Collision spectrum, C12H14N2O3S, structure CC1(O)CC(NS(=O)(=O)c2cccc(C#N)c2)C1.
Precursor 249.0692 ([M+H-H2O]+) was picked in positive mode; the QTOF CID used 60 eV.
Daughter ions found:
High at m/z 74.0156 [C6H2+], 75.0228 [C6H3+], 102.0341 [C7H4N+].
Mid at m/z 76.0184.
Low at m/z 107.0627, 130.0425, 156.0703.
